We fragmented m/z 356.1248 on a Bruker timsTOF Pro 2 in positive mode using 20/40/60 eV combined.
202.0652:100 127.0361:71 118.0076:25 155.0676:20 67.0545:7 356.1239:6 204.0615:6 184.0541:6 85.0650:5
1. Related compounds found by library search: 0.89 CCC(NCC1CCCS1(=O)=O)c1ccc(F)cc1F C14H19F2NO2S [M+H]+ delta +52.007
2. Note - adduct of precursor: [M+H]+
3. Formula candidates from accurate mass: C11H22F4NO5P (+1.0 ppm), C16H19F2N3O2S (+2.6 ppm), C10H21N5O7S (+3.8 ppm), C17H20F2NO3P (+7.4 ppm), C9H20F3N3O8 (-7.7 ppm); 81 CHNOPSFCl formulas within 10 ppm
4. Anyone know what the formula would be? C16H19F2N3O2S
5. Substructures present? thioether, benzene ring, aryl fluoride
6. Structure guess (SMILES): CCC(Sc1n[nH]c(=O)n1CC1CCCO1)c1ccc(F)cc1F
